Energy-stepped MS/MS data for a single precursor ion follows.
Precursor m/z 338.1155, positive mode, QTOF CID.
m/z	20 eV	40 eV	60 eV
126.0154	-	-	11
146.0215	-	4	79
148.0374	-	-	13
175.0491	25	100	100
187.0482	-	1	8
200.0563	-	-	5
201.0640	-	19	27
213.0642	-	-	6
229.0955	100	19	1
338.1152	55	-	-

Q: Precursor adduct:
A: [M+H]+
Q: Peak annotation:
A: 229.0955 C11H12F3N2+; 201.0640 C9H8F3N2+; 148.0374 C6H5F3N+; 146.0215 C6H3F3N+; 126.0154 C6H2F2N+
Q: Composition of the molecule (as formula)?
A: C13H18F3N3O2S
Q: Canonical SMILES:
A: CN(C1CCN(c2cc(C(F)(F)F)ccn2)CC1)S(C)(=O)=O
